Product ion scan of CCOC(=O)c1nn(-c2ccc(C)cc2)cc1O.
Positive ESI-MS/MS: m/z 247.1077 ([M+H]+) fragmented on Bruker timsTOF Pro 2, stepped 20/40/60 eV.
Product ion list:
65.0386	4
91.0545	47
118.0655	22
146.0602	3
201.0665	100
CCS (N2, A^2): 156.0
